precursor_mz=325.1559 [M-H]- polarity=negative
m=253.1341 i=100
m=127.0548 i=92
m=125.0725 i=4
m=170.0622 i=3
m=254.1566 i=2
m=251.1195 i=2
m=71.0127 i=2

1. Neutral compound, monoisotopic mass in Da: 326.1630
2. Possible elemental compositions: C19H22N2O3 (+0.4 ppm), C14H23ClN6O (+3.0 ppm), C9H20F6N6 (-6.7 ppm); 41 CHNOPSFCl formulas within 10 ppm
3. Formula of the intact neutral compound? C19H22N2O3
4. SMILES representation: O=C(O)CCN1CCCC(NC(=O)c2ccc3ccccc3c2)C1
5. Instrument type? Bruker timsTOF Pro 2
6. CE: 40 eV
7. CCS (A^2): 200.9
